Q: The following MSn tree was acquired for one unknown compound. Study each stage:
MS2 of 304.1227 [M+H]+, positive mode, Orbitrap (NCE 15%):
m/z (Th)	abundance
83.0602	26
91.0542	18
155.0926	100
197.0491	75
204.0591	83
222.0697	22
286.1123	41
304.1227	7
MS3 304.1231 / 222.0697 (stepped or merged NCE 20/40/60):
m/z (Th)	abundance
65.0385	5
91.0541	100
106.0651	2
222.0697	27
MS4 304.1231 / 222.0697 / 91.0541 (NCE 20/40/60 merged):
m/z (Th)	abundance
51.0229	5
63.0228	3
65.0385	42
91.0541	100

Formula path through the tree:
C14H18N5OS+, minus C4H6N2 gives C10H12N3OS+, minus C3H5N3OS gives C7H7+
FORMULA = C14H17N5OS
SMILES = Cc1ccn(CC(=O)NNC(=S)NCc2ccccc2)n1
